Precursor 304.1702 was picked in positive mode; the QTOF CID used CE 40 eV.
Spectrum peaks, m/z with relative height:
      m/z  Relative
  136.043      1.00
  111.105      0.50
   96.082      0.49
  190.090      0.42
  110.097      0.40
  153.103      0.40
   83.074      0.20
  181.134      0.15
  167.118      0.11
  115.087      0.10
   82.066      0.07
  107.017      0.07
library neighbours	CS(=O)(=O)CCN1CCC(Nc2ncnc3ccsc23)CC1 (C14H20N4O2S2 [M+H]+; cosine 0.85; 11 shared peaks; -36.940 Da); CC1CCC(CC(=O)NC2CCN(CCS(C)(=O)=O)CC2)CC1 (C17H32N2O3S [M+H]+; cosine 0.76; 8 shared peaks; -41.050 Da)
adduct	[M+H]+
candidate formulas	C8H20F3N7O2 (-0.4 ppm), C18H22FNO2 (-1.8 ppm), C21H21NO (+2.0 ppm), C13H22F5NO (+2.5 ppm), C13H25N3O3S (+4.2 ppm); 21 CHNOPSFCl formulas within 10 ppm
formula	C13H25N3O3S
precursor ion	C13H26N3O3S+
fragments	136.043 C4H10NO2S+; 111.105 C7H13N+; 96.082 C6H10N+
smiles	CCN1CCN(C2CCN(CCS(C)(=O)=O)CC2)C1=O
